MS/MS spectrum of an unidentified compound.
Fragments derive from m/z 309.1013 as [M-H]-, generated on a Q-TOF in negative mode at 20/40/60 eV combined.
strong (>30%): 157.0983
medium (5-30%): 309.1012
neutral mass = 310.1084
precursor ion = C15H18ClN2O3-
fragments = 157.0983 C7H13N2O2-
formula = C15H19ClN2O3
rdbe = 7
groups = carboxylic acid, amide, tertiary amine, benzene ring, piperazine, aryl chloride
smiles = CC(C(=O)O)N1CCN(C(=O)Cc2ccccc2Cl)CC1
